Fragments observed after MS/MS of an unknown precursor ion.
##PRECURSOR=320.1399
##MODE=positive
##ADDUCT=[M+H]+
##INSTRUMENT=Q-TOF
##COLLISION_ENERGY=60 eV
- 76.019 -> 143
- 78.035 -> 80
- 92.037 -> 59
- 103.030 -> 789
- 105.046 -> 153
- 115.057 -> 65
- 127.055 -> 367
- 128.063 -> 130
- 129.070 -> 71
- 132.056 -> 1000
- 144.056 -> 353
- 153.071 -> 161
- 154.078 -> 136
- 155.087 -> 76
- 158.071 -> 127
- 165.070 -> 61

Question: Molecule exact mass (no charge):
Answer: 319.1321
Question: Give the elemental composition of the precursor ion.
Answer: C19H18N3O2+
Question: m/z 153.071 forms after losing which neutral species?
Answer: C7H9N3O2
Question: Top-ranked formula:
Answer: C19H17N3O2
Question: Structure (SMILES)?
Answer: N#Cc1ccc(NCC(O)COc2cccc3ccccc23)nc1
